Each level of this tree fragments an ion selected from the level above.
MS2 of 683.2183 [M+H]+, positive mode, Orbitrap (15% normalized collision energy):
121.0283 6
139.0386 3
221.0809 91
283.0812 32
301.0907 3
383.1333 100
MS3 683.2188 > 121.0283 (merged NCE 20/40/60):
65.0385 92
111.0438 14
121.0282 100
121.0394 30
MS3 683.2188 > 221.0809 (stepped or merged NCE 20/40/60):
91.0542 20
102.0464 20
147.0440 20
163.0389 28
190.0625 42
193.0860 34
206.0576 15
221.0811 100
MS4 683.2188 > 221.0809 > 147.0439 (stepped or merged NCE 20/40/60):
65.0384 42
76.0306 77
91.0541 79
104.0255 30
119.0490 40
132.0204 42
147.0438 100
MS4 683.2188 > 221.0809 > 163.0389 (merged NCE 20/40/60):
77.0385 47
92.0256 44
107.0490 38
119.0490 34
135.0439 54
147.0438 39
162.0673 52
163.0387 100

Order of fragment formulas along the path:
C31H39O17+ -(C24H34O15)-> C7H5O2+
C31H39O17+ -(C19H26O13)-> C12H13O4+ -(C3H6O2)-> C9H7O2+
C31H39O17+ -(C19H26O13)-> C12H13O4+ -(C3H6O)-> C9H7O3+
formula	C31H38O17
smiles	COc1cc(C=CC(=O)OC2C(O)C(CO)OC2(CO)OC2OC(COC(=O)c3ccc(O)cc3)C(O)C(O)C2O)cc(OC)c1OC
name	Tenuifoliside A
main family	Polygalaceae
